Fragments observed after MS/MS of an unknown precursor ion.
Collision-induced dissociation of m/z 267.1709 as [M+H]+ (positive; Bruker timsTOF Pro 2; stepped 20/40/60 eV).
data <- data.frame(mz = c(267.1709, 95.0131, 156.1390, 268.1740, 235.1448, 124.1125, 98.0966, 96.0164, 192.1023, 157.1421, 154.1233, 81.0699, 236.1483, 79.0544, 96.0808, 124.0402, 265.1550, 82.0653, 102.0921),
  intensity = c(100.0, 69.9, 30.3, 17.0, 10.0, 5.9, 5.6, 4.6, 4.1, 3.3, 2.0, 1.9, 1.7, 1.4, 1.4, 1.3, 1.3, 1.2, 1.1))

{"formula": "C14H22N2O3", "smiles": "N1(CCOC)CCC(CNC(=O)c2ccoc2)CC1", "name": "N-{[1-(2-methoxyethyl)piperidin-4-yl]methyl}furan-3-carboxamide"}
